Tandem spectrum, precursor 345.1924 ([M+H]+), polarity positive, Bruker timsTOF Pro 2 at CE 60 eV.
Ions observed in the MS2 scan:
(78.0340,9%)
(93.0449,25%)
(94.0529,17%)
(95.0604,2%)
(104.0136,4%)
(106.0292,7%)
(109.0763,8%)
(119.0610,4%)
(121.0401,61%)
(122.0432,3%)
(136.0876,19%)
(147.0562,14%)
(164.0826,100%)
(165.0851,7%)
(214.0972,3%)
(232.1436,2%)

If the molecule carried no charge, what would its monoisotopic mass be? 344.1848. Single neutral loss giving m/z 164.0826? C10H15NO2. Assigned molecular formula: C18H24N4O3. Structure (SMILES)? CC(C)CC1C(=O)NCCN1C(=O)c1ccnc(NC(=O)C2CC2)c1. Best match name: N-{4-[2-(2-methylpropyl)-3-oxopiperazine-1-carbonyl]pyridin-2-yl}cyclopropanecarboxamide.
